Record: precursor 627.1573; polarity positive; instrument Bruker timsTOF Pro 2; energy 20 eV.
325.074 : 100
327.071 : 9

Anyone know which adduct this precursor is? [2M+Na]+
Q: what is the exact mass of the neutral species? 302.0837
Which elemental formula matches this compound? C14H14N4O2S
Formula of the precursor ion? C28H28N8NaO4S2+
